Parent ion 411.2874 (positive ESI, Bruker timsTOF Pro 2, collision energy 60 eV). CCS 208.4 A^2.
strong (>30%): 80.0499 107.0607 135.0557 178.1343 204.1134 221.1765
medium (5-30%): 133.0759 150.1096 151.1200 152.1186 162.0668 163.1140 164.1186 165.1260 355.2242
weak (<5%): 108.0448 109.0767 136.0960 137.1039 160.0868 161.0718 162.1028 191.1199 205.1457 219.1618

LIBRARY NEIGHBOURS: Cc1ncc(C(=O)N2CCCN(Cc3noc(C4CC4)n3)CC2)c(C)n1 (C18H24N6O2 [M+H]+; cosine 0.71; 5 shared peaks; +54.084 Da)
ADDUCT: [M+H]+
NEUTRAL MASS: 410.2794
FORMULA: C23H34N6O
FRAGMENTS: 221.1765 C12H21N4+, 204.1134 C11H14N3O+, 178.1343 C10H16N3+, 162.0668 C8H8N3O+, 152.1186 C8H14N3+, 135.0557 C7H7N2O+, 107.0607 C6H7N2+, 80.0499 C5H6N+
SMILES: CCC(C)n1ncc(C(=O)N2CCN(c3cc(C)nc(C(C)C)n3)CC2)c1C1CC1
